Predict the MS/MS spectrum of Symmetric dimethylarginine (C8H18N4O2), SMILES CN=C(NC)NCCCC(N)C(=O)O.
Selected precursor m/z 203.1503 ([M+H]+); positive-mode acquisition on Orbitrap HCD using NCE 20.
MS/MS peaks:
Peak m/z:
70.0652,71.0604,72.0808,88.0870,115.0868,116.0708,126.1028,133.0974,158.1292,172.1085,203.1508
Rel. Int.:
0.52,0.27,0.05,0.32,0.31,1.00,0.06,0.33,0.21,0.59,0.71
